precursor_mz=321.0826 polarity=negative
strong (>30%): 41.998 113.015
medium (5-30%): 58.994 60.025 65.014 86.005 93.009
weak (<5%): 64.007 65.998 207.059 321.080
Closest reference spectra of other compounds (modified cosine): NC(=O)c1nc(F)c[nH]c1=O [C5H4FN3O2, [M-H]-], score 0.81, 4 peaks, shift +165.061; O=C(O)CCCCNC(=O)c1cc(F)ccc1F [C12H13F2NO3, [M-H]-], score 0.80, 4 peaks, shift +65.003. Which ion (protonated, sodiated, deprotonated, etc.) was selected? [M-H]-. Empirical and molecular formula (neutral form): C14H15FN4O2S. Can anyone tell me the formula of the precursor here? C14H14FN4O2S-. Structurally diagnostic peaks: 41.998 = cyanate. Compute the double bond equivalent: 9. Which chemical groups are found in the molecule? urea; piperidine; thiophene; pyrimidine; aryl fluoride. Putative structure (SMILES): O=C(Nc1cccs1)N1CCCC(Oc2ncc(F)cn2)C1. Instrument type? Orbitrap ID-X, MSn scans merged into one pseudo-MS2. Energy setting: merged NCE 15/20/40/60.
